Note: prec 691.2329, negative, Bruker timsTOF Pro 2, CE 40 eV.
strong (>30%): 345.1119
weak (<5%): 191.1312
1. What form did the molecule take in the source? [2M-H]-
2. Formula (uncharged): C17H19ClN4O2
3. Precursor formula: C34H37Cl2N8O4-
